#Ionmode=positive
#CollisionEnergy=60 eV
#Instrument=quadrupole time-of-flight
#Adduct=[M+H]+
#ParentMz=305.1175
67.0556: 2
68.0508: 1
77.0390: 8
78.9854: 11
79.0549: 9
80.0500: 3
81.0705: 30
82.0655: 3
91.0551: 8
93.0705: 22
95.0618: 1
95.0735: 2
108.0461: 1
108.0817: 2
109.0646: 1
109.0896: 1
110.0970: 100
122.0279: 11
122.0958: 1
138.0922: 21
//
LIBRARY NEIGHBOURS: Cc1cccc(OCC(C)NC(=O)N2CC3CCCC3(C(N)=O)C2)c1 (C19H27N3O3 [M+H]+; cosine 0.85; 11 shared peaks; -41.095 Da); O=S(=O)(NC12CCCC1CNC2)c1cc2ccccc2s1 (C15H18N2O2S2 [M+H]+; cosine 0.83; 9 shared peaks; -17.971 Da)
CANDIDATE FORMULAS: C12H20N2O5S (+3.1 ppm), C12H21ClN4OS (-7.4 ppm), C13H21FN2OS2 (+7.5 ppm), C16H12N6O (+9.7 ppm); 50 CHNOPSFCl formulas within 10 ppm
FORMULA: C12H20N2O5S
PRECURSOR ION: C12H21N2O5S+
GROUPS: carboxylic acid; amide; sulfonamide; pyrrolidine
SMILES: CN(CC(=O)N1CC2CCCC2(C(=O)O)C1)S(C)(=O)=O
NAME: (3aS,6aR)-2-[2-(N-methylmethanesulfonamido)acetyl]-octahydrocyclopenta[c]pyrrole-3a-carboxylic acid
